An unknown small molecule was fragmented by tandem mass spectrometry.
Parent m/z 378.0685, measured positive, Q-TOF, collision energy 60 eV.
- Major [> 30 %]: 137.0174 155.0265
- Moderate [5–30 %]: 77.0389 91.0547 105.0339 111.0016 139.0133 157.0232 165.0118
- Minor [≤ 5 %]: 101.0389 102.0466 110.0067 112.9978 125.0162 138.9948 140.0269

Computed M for [M+H]+: 378.0685 - 1.0073 = 377.0612
Elemental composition C17H16ClN3O3S (+3.0 ppm, RDBE 11), picked from 156 formulas within 10 ppm.
Fragment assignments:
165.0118 C7H5N2OS+, loss of C10H12ClNO2
155.0265 C8H8ClO+, loss of C9H9N3O2S
137.0174 C6H5N2S+, loss of C11H12ClNO3
125.0162 C5H5N2S+, loss of C12H12ClNO3
91.0547 C7H7+, loss of C10H10ClN3O3S; benzyl/tropylium
77.0389 C6H5+, loss of C11H12ClN3O3S; phenyl
Structural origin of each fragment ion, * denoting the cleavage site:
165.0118 *C(=O)Cc1cn2ccsc2n1
137.0174 *Cc1cn2ccsc2n1
125.0162 *c1cn2ccsc2n1
77.0389 *c1ccccc1*
Structure: C(C(=O)OC)C(NC(=O)Cc1cn2ccsc2n1)c1ccccc1Cl (C17H16ClN3O3S).
